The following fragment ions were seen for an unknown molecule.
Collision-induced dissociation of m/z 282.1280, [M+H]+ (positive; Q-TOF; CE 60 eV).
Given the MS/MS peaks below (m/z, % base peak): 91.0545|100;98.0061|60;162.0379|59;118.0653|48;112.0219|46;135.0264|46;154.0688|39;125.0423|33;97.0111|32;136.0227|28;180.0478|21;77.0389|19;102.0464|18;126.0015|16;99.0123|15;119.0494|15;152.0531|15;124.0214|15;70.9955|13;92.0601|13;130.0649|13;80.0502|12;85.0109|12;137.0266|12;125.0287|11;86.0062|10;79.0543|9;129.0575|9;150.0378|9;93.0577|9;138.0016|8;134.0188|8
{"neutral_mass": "281.1198", "precursor_ion": "C13H20N3O2S+", "fragments": "180.0478 C9H10NOS+; 162.0379 C9H8NS+; 154.0688 C8H12NS+; 136.0227 C7H6NS+; 135.0264 C8H7S+; 126.0015 C5H4NOS+; 112.0219 C5H6NS+; 98.0061 C4H4NS+", "formula": "C13H19N3O2S", "rdbe": "6", "groups": "amide; thiazole", "smiles": "CNC(=O)C(C)NC(=O)c1scnc1C1CCCC1"}
